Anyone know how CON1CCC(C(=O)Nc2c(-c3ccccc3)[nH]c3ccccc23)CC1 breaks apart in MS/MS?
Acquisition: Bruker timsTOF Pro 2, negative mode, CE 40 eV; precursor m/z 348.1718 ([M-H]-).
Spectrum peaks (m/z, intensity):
strong (>30%): 233.072 [C15H9N2O-]. medium (5-30%): 205.078 [C14H9N2-],206.084 [C14H10N2-],231.105,261.105 [C17H13N2O-],273.141 [C19H17N2-],316.145 [C20H18N3O-]. weak (<5%): 102.035.
